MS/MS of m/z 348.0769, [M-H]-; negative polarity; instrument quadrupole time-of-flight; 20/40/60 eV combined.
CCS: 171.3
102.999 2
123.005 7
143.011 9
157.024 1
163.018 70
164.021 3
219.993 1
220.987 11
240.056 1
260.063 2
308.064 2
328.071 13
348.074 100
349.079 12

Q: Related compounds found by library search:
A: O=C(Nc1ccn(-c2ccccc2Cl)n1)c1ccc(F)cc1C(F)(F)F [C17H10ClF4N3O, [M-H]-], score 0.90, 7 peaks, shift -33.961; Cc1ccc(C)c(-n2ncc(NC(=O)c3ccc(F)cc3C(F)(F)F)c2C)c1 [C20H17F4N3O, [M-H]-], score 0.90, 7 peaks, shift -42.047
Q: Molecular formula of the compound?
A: C17H11F4N3O
Q: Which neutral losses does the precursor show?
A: FH (hydrogen fluoride) to 328.071
Q: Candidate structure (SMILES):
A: O=C(Nc1ccnn1-c1ccccc1)c1ccc(F)cc1C(F)(F)F
